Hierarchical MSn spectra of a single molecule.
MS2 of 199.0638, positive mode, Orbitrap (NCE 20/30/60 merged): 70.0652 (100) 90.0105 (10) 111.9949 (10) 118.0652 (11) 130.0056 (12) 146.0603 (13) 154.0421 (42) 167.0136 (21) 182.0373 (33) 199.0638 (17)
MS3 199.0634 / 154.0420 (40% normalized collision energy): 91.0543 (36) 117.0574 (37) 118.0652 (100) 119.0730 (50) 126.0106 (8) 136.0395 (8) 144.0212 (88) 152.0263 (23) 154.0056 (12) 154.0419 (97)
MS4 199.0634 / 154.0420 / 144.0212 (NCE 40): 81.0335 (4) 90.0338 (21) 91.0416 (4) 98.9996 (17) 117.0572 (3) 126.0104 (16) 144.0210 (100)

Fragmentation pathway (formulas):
C9H12ClN2O+, minus CH3NO gives C8H9ClN+
Determine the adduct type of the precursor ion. [M+H]+. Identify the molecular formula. C9H11ClN2O. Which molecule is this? Tebanicline. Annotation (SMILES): Clc1ccc(OCC2CCN2)cn1.
